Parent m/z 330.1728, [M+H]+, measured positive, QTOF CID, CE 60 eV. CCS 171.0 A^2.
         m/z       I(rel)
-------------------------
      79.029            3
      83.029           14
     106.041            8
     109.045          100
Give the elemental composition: C17H20FN5O
Formula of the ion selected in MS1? C17H21FN5O+
What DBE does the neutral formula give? 10
Groups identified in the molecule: amide; tertiary amine; benzene ring; aryl fluoride
Top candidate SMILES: NC(=O)c1cncc(N2CCCN(Cc3ccccc3F)CC2)n1
